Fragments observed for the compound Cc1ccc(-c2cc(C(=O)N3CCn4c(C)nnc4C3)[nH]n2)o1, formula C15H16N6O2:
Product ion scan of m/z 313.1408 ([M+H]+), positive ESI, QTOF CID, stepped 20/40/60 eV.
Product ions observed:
91.0547 (6); 96.0561 (6); 105.0450 (4); 119.0497 (23); 120.0450 (41); 139.0986 (46); 175.0510 (69); 313.1415 (100)
